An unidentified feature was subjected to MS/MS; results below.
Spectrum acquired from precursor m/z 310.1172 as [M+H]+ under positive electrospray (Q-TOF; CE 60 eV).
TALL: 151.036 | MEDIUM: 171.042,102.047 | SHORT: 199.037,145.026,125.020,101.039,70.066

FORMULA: C15H14F3N3O
SMILES: NC1(c2noc(C=Cc3ccc(C(F)(F)F)cc3)n2)CCC1
